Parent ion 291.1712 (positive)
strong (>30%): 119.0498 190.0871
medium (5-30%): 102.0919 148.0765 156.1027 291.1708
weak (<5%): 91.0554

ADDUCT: [M+H]+
FORMULA: C16H22N2O3
FRAGMENTS: 190.0871 C11H12NO2+; 156.1027 C8H14NO2+; 148.0765 C9H10NO+; 119.0498 C8H7O+; 102.0919 C5H12NO+
SMILES: Cc1cccc(C(=O)NCCC(=O)N2CCOC(C)C2)c1
INSTRUMENT: Bruker timsTOF Pro 2
COLLISION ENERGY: 20 eV
CCS: 174.1
